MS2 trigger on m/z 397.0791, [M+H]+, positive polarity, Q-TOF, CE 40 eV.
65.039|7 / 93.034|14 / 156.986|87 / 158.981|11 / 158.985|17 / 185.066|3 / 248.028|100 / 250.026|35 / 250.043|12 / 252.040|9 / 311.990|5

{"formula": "C18H18ClFN2O3S", "precursor_ion": "C18H19ClFN2O3S+", "fragments": "311.990 C13H8ClFNO3S+, 250.043 C13H10ClFNO+, 248.028 C13H8ClFNO+", "groups": "amide, sulfonamide, benzene ring, aryl fluoride, aryl chloride", "smiles": "O=C(Nc1ccc(S(=O)(=O)NC2CCCC2)cc1)c1ccc(Cl)cc1F"}
